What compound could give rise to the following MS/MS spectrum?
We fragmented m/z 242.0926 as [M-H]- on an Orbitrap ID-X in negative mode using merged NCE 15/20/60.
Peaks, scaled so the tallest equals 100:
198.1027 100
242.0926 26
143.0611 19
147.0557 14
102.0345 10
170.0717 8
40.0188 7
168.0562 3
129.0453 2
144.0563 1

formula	C13H13N3O2
smiles	O=C(O)C1CCCN1c1ncnc2ccccc12
